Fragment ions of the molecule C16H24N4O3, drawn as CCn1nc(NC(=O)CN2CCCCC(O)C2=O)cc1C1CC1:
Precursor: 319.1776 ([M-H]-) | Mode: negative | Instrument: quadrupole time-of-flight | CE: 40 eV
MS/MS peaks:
5-30%: 179.0940, 207.1253, 219.1254, 245.1413, 259.1570, 263.1517, 291.1836
>30%: 122.0720, 150.1035, 273.1728
Ion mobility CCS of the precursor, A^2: 184.7
